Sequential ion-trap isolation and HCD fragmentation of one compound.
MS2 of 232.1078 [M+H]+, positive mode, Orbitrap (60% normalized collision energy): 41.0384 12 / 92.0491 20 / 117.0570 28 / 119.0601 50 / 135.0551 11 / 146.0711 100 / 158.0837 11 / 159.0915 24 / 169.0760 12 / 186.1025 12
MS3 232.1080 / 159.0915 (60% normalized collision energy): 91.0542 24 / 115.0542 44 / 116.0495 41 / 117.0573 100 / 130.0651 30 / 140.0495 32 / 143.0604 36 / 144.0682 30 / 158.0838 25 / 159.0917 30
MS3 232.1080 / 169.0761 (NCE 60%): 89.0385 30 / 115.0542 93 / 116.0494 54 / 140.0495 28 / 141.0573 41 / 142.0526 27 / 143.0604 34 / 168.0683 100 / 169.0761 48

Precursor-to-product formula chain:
C12H14N3O2+, minus CH5NO2 gives C11H9N2+
1. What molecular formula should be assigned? C12H13N3O2
2. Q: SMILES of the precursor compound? Cc1cnc2c(c1)c(C1CC1)nn2CC(=O)O
